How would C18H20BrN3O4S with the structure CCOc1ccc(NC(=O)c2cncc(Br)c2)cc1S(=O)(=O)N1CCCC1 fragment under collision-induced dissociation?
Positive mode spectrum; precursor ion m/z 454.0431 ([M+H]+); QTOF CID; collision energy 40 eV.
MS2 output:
426.013 6 C16H17BrN3O4S+
338.942 7 C12H8BrN2O3S+
319.008 37 C14H12BrN2O2+
183.940 100 C6H3BrNO+
155.945 14 C5H3BrN+
137.060 10
135.069 8 C8H9NO+
134.061 7 C8H8NO+
72.081 18 C4H10N+
70.066 39 C4H8N+
